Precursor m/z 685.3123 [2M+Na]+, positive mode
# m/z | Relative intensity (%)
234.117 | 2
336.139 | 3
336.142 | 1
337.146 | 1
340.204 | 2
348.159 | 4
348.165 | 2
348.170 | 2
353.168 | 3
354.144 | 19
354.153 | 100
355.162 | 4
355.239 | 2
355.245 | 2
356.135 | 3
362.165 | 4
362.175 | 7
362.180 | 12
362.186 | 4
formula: C19H25NO2S
rdbe: 8
instrument: Bruker timsTOF Pro 2
collision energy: 40 eV
ccs: 269.1
